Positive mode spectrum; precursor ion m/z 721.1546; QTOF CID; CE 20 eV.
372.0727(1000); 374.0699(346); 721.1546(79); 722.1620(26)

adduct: [2M+Na]+
formula: C16H16ClN3O4
rdbe: 10
